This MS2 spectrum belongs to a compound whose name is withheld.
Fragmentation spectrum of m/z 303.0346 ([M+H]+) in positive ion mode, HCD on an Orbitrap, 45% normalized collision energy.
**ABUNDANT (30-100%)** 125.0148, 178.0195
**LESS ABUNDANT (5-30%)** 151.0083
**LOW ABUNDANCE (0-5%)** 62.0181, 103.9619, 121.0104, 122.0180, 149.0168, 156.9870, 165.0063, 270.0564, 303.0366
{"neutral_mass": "302.0281", "precursor_ion": "C15H12ClN2OS+", "fragments": "178.0195 C8H6N2OS+, 125.0148 C7H6Cl+", "formula": "C15H11ClN2OS", "rdbe": "11", "groups": "benzene ring; pyrimidine; aryl chloride", "smiles": "O=c1c2ccccc2[nH]c(=S)n1Cc1ccccc1Cl"}
